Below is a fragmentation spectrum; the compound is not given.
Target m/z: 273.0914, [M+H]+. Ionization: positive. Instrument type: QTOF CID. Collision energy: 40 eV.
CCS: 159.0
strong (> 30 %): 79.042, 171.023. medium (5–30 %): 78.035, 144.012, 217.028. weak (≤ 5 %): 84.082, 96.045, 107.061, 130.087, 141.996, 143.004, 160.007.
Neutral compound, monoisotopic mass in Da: 272.0831. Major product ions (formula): 171.023 C6H7N2O2S+; 144.012 C5H6NO2S+; 79.042 C5H5N+. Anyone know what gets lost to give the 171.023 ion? C5H10O2. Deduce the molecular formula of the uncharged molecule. C11H16N2O4S. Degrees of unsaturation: 5. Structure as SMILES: CCC(C)N(CC(=O)O)S(=O)(=O)c1cccnc1. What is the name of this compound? 2-[N-(butan-2-yl)pyridine-3-sulfonamido]acetic acid.
